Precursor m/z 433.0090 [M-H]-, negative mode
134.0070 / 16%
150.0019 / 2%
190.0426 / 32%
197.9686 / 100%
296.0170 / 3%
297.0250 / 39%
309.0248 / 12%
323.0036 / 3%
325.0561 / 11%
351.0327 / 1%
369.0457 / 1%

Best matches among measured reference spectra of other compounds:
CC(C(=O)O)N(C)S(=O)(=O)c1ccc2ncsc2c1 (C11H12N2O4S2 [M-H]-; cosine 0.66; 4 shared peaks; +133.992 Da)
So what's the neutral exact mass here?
434.0162
Formulas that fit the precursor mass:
C19H15ClN2O4S2 (+0.2 ppm), C25H7FN2O3S (+0.3 ppm), C22H5F3N2O5 (+2.8 ppm), C26H8FO4P (+4.3 ppm); 184 CHNOPSFCl formulas within 5 ppm
Neutral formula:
C19H15ClN2O4S2
Give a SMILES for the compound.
O=C(O)CCCc1cc2cc(Cl)ccc2n1S(=O)(=O)c1ccc2ncsc2c1
Name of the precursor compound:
Lanifibranor
Instrument:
Orbitrap ID-X
Energy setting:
NCE 30%
